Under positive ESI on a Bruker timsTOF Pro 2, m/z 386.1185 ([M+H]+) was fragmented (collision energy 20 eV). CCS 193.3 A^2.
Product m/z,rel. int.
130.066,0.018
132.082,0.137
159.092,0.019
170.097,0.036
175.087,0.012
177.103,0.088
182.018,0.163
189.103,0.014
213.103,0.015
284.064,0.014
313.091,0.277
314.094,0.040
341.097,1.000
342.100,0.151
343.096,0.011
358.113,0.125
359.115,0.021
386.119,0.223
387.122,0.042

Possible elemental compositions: C16H18ClF2N5O2 (-1.3 ppm), C13H25Cl2N5O2S (+1.6 ppm), C19H17ClFN5O (+1.7 ppm), C12H19F3N5O4P (-3.8 ppm), C15H19F4NO6 (-9.4 ppm); 136 CHNOPSFCl formulas within 10 ppm. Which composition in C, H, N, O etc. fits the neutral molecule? C19H17ClFN5O. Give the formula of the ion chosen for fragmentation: C19H18ClFN5O+. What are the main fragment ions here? 341.097 C18H15ClFN4+. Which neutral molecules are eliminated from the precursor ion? CH3NO (formamide (or NH3 + CO)) to 341.097. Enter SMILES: c1cccc2c1CN(Cc1cn(-c3ccc(F)c(Cl)c3)nn1)C(C(N)=O)C2. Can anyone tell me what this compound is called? 2-{[1-(3-chloro-4-fluorophenyl)-1H-1,2,3-triazol-4-yl]methyl}-1,2,3,4-tetrahydroisoquinoline-3-carboxamide.
